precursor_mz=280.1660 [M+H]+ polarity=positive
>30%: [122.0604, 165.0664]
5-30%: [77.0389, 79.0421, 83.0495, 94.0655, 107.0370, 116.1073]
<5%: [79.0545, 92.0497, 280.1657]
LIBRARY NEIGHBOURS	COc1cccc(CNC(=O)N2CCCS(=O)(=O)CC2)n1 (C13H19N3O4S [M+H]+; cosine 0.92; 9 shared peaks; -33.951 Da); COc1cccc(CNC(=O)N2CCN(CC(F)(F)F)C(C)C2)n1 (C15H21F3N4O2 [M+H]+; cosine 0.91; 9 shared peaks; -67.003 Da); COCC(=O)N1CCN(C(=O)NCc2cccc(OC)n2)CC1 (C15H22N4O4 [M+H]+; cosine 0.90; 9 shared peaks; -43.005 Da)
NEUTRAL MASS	279.1583
CANDIDATE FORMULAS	C14H21N3O3 (+1.5 ppm), C11H22FN3O4 (-2.5 ppm), C9H22ClN7O (+4.6 ppm), C12H18FN7 (-7.3 ppm); 10 CHNOPSFCl formulas within 10 ppm
FORMULA	C14H21N3O3
FRAGMENTS	165.0664 C8H9N2O2+; 122.0604 C7H8NO+; 116.1073 C6H14NO+
GROUPS	methoxy; urea; pyridine
SMILES	COc1cccc(CNC(=O)N(C)CC2CCOC2)n1
INSTRUMENT	Bruker timsTOF Pro 2
COLLISION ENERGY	20/40/60 eV combined
CCS	162.4
